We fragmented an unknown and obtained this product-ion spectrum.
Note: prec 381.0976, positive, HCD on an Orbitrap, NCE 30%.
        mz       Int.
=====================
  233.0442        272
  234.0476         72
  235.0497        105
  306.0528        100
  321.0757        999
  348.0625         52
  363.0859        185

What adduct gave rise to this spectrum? [M+H-H2O]+. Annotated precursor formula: C21H17O7+. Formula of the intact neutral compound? C21H18O8. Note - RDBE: 13. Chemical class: Benzenoids / Naphthacenes. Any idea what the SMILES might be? COc1cccc2c1C(=O)c1c(O)c3c(c(O)c1C2=O)CC(O)(C(C)=O)CC3O. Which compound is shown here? Daunomycinone. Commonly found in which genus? Streptomyces.
